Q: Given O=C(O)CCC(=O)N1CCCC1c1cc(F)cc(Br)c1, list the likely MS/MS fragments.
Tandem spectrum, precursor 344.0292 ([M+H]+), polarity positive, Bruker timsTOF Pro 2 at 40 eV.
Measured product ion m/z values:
226.987	9	C10H9BrF+
186.956	9	C7H5BrF+
148.068	100	C10H9F+
147.061	64	C10H8F+
133.045	6	C9H6F+
127.055	5	C10H7+
100.040	14	C4H6NO2+
84.045	8	C4H6NO+
